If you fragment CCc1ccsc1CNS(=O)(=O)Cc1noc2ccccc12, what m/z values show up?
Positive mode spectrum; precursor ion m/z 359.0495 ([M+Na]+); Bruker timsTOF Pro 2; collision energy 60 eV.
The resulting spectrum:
Tall (30-100%) at m/z 91.0538 97.0105 [C5H5S+] 110.0189 [C6H6S+] 125.0428 [C7H9S+].
Medium (5-30%) at m/z 92.0611.
Short (0-5%) at m/z 70.9953 77.0381 [C6H5+] 81.0692 85.0105 [C4H5S+] 92.0668 109.0137 152.0703.
Collision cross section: 255.2
